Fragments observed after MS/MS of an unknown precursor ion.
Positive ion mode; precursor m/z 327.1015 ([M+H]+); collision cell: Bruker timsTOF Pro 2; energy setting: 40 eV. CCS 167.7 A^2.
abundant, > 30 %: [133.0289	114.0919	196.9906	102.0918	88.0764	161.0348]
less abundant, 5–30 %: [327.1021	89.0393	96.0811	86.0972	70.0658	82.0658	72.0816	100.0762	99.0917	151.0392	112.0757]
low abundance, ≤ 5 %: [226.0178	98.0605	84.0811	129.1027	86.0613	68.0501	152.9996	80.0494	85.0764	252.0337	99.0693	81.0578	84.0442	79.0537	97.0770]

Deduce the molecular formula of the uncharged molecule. C14H18N2O5S
Proposed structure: CN1CCOC(CNS(=O)(=O)c2ccc3c(c2)C(=O)OC3)C1
Name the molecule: N-[(4-methylmorpholin-2-yl)methyl]-3-oxo-1,3-dihydro-2-benzofuran-5-sulfonamide
